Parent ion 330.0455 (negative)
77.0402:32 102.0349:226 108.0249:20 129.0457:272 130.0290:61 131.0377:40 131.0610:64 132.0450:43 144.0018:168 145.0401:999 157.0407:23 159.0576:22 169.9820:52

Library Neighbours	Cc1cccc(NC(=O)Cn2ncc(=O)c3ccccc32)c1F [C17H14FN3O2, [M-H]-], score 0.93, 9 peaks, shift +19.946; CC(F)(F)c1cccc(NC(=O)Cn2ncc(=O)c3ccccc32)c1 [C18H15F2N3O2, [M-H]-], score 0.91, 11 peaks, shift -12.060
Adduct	[M-H]-
Candidate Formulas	C16H11ClFN3O2 (+1.2 ppm), C10H15F2NO7S (-2.9 ppm), C13H15Cl2F4N (+3.0 ppm), C7H14ClF4N3O5 (-9.2 ppm); 82 CHNOPSFCl formulas within 10 ppm
Formula	C16H11ClFN3O2
Fragments	169.9820 C7H2ClFNO-; 145.0401 C8H5N2O-; 144.0018 C6H4ClFN-; 132.0450 C8H6NO-; 131.0610 C8H7N2-; 130.0290 C8H4NO-; 129.0457 C8H5N2-; 77.0402 C6H5-
Smiles	O=C(Cn1ncc(=O)c2ccccc21)Nc1cc(F)ccc1Cl
Name	N-(2-chloro-5-fluorophenyl)-2-(4-oxo-1,4-dihydrocinnolin-1-yl)acetamide
Instrument	Bruker timsTOF Pro 2
Collision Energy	40 eV
Ccs	171.3
